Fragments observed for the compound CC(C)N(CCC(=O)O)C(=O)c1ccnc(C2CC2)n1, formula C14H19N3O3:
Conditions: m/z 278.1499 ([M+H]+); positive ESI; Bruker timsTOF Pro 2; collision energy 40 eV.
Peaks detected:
92.0501 52
94.0657 35
119.0610 845
121.0766 999
146.0719 44
164.0824 132
176.0823 222
Collision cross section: 166.1
